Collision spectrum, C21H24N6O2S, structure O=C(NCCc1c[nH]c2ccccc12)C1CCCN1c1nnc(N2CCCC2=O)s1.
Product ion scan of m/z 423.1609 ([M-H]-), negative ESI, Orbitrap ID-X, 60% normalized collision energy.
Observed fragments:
(41.9980,2)(CNO-)  (57.9751,19)  (78.9853,2)  (84.0449,21)(C4H6NO-)  (121.0399,4)  (163.0617,100)
(195.0336,13)(C7H7N4OS-)
